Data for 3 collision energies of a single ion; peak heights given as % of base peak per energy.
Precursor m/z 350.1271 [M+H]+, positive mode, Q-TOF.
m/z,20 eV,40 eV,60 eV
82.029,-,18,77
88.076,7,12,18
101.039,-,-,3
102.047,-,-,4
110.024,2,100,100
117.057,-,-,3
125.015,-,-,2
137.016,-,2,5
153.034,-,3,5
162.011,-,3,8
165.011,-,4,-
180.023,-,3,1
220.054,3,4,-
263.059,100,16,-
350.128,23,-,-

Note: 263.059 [C13H12ClN2O2+] is the top peak at low CE, replaced by 110.024 [C5H4NO2+] once the energy is high.
Q: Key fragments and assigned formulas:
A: 263.059 C13H12ClN2O2+; 110.024 C5H4NO2+; 88.076 C4H10NO+; 82.029 C4H4NO+
Q: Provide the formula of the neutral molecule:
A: C17H20ClN3O3
Q: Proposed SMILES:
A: Cc1cc(C(=O)NCC(c2cccc(Cl)c2)N2CCOCC2)on1
